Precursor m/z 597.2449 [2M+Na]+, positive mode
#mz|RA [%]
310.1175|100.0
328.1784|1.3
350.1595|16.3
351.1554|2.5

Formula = C15H17N3O3
Precursor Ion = C30H34N6NaO6+
Instrument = Bruker timsTOF Pro 2
Collision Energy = 20 eV
Ccs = 237.0
